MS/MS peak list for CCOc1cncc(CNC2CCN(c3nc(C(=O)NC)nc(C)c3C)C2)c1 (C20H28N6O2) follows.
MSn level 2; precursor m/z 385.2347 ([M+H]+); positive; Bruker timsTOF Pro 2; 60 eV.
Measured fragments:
abundant [>30%]: 65.0386 [C5H5+], 93.0447 [C5H5N2+], 108.0447 [C6H6NO+], 134.0719 [C7H8N3+], 136.0763 [C8H10NO+], 146.0715 [C8H8N3+], 147.0813, 148.0865 [C8H10N3+], 157.0768 [C10H9N2+], 162.0920 [C10H12NO+], 163.0983 [C8H11N4+], 174.1030 [C10H12N3+], 175.0992 [C9H11N4+], 205.1085 [C10H13N4O+]
less abundant [5-30%]: 92.0495 [C6H6N+], 137.0855 [C8H11NO+]
Ion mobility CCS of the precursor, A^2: 195.5
